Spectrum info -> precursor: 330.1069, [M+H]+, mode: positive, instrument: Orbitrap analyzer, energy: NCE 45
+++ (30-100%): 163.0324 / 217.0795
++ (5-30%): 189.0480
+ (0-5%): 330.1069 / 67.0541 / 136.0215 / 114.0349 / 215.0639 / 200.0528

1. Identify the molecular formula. C17H16FN3OS
2. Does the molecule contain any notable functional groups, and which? aniline nitrogen; benzene ring; pyridine; pyrrolidine; thiazole; aryl fluoride
3. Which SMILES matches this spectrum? Fc1ccc(OCC2CCN(c3nc4ccccc4s3)C2)nc1
